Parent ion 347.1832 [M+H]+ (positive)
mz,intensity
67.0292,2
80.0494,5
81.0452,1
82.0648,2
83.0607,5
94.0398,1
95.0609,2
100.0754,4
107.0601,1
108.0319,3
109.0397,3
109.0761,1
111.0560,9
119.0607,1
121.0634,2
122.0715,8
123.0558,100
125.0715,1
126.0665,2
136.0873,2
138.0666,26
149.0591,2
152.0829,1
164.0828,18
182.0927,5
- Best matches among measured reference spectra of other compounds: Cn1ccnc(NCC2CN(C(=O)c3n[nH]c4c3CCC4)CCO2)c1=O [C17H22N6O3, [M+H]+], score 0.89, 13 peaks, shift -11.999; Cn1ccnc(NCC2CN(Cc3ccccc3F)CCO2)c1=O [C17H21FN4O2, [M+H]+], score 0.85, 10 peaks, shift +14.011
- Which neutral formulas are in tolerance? C16H22N6O3 (+1.7 ppm), C15H26N2O7 (+5.6 ppm), C21H22N4O (-9.9 ppm); 49 CHNOPSFCl formulas within 10 ppm
- Molecular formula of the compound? C16H22N6O3
- What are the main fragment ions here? 182.0927 C8H12N3O2+; 164.0828 C8H10N3O+; 138.0666 C6H8N3O+; 123.0558 C6H7N2O+; 122.0715 C6H8N3+; 111.0560 C5H7N2O+; 83.0607 C4H7N2+; 80.0494 C5H6N+
- rdbe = 9
- Deduced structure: CCc1cc(C(=O)N2CCOC(CNc3nccn(C)c3=O)C2)[nH]n1
- Which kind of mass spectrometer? Bruker timsTOF Pro 2
- Energy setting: 60 eV
- CCS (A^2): 183.5
